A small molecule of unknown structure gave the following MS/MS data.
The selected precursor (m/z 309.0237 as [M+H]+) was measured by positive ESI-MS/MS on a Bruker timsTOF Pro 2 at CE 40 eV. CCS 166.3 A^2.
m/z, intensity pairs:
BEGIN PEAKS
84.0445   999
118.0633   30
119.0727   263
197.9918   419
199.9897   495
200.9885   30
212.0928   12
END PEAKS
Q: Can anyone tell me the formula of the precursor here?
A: C13H14BrN2O2+
Q: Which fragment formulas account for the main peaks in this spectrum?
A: 197.9918 C8H9BrN+, 119.0727 C8H9N+, 84.0445 C4H6NO+
Q: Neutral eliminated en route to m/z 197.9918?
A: C5H5NO2
Q: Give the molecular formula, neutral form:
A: C13H13BrN2O2
Q: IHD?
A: 8
Q: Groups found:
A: amide, lactam, benzene ring, aryl bromide
Q: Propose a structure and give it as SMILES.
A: O=C1CCC(C(=O)N2CCc3ccc(Br)cc32)N1
Q: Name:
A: 5-(6-bromo-2,3-dihydro-1H-indole-1-carbonyl)pyrrolidin-2-one
